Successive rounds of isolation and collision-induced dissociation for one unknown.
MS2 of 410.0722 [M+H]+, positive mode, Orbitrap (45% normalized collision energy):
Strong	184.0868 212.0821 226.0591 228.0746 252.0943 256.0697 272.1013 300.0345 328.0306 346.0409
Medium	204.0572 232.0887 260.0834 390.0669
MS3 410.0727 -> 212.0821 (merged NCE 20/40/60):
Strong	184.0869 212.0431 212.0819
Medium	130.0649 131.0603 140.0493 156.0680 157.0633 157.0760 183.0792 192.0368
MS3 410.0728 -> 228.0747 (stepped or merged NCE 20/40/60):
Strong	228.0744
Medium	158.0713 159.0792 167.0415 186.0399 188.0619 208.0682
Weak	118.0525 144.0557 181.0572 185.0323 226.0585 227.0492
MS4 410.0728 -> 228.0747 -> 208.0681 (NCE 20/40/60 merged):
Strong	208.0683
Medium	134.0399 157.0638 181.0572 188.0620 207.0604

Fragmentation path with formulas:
C14H16F3N3O6P+ -(C2H6F3O5P)-> C12H10N3O+
{"formula": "C14H15F3N3O6P", "name": "Fanapanel", "smiles": "OP(=O)(O)Cn1c(=O)c(=O)[nH]c2cc(C(F)(F)F)c(N3CCOCC3)cc21"}
